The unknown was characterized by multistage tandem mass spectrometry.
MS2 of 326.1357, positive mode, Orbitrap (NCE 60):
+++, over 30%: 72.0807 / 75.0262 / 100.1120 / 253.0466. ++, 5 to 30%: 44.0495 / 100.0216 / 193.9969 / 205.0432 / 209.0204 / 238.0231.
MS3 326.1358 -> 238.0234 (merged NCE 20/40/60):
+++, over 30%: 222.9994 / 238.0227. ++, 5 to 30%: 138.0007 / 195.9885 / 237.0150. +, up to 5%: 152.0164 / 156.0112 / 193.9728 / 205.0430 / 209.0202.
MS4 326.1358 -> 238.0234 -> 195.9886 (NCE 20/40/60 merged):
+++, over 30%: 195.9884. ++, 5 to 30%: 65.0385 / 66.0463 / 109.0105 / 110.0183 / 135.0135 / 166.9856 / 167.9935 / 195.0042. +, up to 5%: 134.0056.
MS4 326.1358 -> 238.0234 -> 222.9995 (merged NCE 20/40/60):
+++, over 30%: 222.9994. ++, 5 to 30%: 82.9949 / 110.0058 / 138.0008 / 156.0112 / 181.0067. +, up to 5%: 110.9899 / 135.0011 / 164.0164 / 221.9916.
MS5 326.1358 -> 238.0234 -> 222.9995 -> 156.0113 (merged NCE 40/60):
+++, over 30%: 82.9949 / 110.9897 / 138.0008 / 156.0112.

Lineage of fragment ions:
C15H24N3OS2+ -(C5H14N)-> C10H10N2OS2+ -(C2H4N)-> C8H6NOS2+
C15H24N3OS2+ -(C5H14N)-> C10H10N2OS2+ -(CH3)-> C9H7N2OS2+
Determine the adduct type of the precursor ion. [M+H]+. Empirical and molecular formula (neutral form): C15H23N3OS2. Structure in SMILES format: c1(SC)nc(OCCN(CC)CC)c2c(C)c(C)sc2n1.
